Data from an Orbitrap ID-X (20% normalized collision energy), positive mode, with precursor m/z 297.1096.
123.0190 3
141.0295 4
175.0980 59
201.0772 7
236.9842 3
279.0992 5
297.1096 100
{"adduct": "[M+H]+", "candidate_formulas": "C14H12N6O2 (+0.5 ppm), C12H25O2PS2 (-3.5 ppm), C12H22FO3PS (+4.0 ppm); 23 CHNOPSFCl formulas within 5 ppm", "formula": "C14H12N6O2", "fragments": "279.0992 C14H11N6O+; 201.0772 C10H9N4O+; 175.0980 C9H11N4+; 123.0190 C5H3N2O2+", "smiles": "Cc1nc(-c2cccc(NC(=O)c3ccc(=O)[nH]n3)c2)n[nH]1", "name": "N-[3-(5-methyl-1H-1,2,4-triazol-3-yl)phenyl]-6-oxo-1,6-dihydropyridazine-3-carboxamide"}
